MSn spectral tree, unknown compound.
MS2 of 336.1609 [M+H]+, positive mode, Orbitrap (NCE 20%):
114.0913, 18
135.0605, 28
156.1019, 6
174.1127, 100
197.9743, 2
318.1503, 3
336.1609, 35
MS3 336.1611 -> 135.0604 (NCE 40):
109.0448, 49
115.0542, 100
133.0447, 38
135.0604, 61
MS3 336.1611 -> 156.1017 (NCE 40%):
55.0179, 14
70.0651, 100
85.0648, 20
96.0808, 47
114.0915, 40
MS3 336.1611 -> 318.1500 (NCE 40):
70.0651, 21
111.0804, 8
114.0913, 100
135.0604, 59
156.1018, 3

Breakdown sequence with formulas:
C18H23FNO4+ -(C9H15NO4)-> C9H8F+
C18H23FNO4+ -(C10H9FO2)-> C8H14NO2+
C18H23FNO4+ -(H2O)-> C18H21FNO3+
Question: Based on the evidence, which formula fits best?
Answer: C18H22FNO4
Question: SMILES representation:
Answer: O=C(O)CCN(CC1CCCO1)C(=O)C1CCc2cc(F)ccc21
